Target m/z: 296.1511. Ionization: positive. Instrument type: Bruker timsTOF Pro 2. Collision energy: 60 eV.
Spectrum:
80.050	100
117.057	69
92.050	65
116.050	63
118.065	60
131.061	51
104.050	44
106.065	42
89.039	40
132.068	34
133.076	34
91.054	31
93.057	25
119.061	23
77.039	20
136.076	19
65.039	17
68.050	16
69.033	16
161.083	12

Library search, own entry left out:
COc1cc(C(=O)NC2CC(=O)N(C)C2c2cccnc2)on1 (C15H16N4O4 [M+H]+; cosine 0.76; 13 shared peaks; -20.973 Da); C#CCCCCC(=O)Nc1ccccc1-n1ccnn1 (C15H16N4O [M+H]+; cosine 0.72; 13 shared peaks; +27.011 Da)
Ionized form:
[M+H]+
Candidate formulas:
C16H17N5O (+1.7 ppm), C13H18FN5O2 (-2.1 ppm), C15H22ClN3O (-4.5 ppm), C15H21NO5 (+6.3 ppm); 20 CHNOPSFCl formulas within 10 ppm
Best-fit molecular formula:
C16H17N5O
MS2 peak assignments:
118.065 C8H8N+, 117.057 C8H7N+, 116.050 C8H6N+, 92.050 C6H6N+, 80.050 C5H6N+
What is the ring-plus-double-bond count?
11
Suggested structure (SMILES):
O=C(CCCn1cccc1)Nc1ccccc1-n1ccnn1
